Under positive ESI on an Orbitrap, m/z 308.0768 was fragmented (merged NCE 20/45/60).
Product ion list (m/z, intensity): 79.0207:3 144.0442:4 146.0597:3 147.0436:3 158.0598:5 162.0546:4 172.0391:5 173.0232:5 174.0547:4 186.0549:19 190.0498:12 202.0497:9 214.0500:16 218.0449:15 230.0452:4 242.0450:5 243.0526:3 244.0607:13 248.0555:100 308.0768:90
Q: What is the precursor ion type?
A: [M+H]+
Q: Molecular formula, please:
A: C14H13NO7
Q: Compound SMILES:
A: O1COc2cc3c(c(O)c21)C(=O)NC1C3=CC(O)C(O)C1O
Q: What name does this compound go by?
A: Narciclasine
Q: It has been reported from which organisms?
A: Hymenocallis littoralis, Lycoris sanguinea and others
